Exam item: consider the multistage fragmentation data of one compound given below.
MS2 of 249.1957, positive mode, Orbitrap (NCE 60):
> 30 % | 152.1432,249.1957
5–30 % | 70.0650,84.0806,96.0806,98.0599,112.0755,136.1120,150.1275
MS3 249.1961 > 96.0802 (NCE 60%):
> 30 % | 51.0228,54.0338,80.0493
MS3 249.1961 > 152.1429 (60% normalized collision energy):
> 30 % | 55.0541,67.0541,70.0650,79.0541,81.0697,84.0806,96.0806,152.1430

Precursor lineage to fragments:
C15H25N2O+ -(C9H15NO)-> C6H10N+
C15H25N2O+ -(C5H7NO)-> C10H18N+
adduct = [M+H]+
formula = C15H24N2O
np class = Alkaloids > Lysine alkaloids
smiles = O=C1CCCC2C3CCCN4CCCC(CN12)C34
main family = Fabaceae
